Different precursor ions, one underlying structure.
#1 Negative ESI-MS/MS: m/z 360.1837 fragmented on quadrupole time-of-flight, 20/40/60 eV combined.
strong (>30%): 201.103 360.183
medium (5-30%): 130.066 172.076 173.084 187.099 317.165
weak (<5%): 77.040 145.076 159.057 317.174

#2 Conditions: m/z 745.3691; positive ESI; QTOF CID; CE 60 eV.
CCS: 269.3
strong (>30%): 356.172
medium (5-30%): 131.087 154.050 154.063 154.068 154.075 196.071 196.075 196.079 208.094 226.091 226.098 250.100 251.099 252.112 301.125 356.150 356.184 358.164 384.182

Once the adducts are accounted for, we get 361.1910 from 360.1837 as [M-H]-, 361.1899 from 745.3691 as [2M+Na]+.
{"formula": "C21H23N5O", "fragments": "from the [2M+Na]+ precursor, 358.164 C19H21N5NaO+, 356.184 C20H23N5Na+, 154.063 C9H9NNa+, 131.087 C10H11+", "smiles": "Cc1ccc(Cc2nnn(CC(=O)NC(c3ccccc3)C3CC3)n2)cc1"}
